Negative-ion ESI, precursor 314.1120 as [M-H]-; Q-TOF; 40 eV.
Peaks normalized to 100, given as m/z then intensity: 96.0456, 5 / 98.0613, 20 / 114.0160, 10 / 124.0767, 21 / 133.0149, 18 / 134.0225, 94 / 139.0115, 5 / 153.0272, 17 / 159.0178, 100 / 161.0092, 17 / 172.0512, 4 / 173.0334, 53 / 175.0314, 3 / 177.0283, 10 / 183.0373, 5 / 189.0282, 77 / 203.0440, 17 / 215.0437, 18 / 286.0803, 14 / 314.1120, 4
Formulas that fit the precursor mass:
C14H16F3N3O2 (-0.6 ppm), C12H24ClFNO3P (+8.4 ppm), C12H18FN5O2S (+8.7 ppm); 43 CHNOPSFCl formulas within 10 ppm
Candidate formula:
C14H16F3N3O2
Anyone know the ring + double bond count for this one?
7
Suggested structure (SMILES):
O=C(NC1CN(C(=O)c2c[nH]c(C(F)(F)F)c2)C1)C1CCC1
Proper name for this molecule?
N-{1-[5-(trifluoromethyl)-1H-pyrrole-3-carbonyl]azetidin-3-yl}cyclobutanecarboxamide
